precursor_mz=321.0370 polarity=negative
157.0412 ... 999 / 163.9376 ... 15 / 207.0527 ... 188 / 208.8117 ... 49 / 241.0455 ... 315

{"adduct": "[M-H]-", "formula": "C14H14N2O3S2", "fragments": "241.0455 C13H9N2OS-, 157.0412 C9H5N2O-", "groups": "amide; aniline nitrogen; sulfonamide; benzene ring; thiophene", "smiles": "CS(=O)(=O)N1CCc2c(NC(=O)c3ccsc3)cccc21", "name": "N-(1-methanesulfonyl-2,3-dihydro-1H-indol-4-yl)thiophene-3-carboxamide", "instrument": "Bruker timsTOF Pro 2", "collision_energy": "60 eV", "ccs": "191.1"}
